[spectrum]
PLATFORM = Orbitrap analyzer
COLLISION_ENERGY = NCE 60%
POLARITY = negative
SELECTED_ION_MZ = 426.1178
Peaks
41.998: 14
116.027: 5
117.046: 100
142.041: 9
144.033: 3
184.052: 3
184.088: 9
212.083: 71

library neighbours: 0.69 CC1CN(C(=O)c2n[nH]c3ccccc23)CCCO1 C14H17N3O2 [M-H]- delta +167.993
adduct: [M-H]-
candidate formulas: C14H26Cl2F3N3O4 (-0.4 ppm), C21H16F3N5O2 (-1.2 ppm), C22H21NO8 (-3.8 ppm), C13H23F2N7O3S2 (-4.9 ppm); 108 CHNOPSFCl formulas within 5 ppm
formula: C21H16F3N5O2
rdbe: 15
groups: amide, benzene ring, pyrrolidine, pyrazole, trifluoromethyl
name: 3-(2-{3-[3-(TRIFLUOROMETHYL)PHENYL]-1,2,4-OXADIAZOL-5-YL}PYRROLIDINE-1-CARBONYL)-1H-INDAZOLE
smiles: O=C(c1n[nH]c2ccccc12)N1CCCC1c1nc(-c2cccc(C(F)(F)F)c2)no1
